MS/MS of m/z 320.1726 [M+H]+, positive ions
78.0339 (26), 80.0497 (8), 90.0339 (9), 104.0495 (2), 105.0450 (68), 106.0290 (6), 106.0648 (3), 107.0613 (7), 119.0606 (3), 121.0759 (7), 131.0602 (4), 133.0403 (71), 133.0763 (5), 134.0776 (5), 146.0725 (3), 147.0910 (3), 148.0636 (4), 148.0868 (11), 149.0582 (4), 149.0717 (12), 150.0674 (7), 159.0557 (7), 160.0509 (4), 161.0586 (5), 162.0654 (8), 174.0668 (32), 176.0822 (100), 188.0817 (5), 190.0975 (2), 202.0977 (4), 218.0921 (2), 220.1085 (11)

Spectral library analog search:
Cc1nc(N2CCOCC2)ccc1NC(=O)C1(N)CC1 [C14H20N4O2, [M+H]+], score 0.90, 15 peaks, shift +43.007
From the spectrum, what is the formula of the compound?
C15H21N5O3
Please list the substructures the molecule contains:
amide; urea; pyridine; morpholine
Annotated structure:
Cc1nc(N2CCOCC2)ccc1NC(=O)NC1(C(N)=O)CC1
Instrument:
Bruker timsTOF Pro 2
Which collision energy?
60 eV
CCS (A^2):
180.1
